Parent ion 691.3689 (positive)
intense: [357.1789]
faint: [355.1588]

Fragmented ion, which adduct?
[2M+Na]+
Empirical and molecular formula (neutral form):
C18H26N2O4
What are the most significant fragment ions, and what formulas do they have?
357.1789 C18H26N2NaO4+
MS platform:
Bruker timsTOF Pro 2
Which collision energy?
20 eV
Collision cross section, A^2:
259.1
